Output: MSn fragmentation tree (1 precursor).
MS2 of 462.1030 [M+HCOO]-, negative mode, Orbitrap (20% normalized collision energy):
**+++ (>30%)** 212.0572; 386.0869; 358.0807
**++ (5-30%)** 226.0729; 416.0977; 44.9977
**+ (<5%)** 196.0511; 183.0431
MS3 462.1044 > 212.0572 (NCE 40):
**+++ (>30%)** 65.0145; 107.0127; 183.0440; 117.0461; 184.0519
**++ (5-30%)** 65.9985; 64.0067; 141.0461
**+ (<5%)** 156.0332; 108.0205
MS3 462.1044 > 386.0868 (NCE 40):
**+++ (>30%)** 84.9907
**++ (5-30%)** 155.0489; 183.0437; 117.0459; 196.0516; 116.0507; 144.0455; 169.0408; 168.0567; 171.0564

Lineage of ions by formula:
C20H15F3N5O5- -(C10H9F3O4)-> C10H6N5O-
formula	C19H14F3N5O3
smiles	O=c1c2nnn(-c3ccccc3)c2ncn1CC(O)c1ccc(OC(F)(F)F)cc1
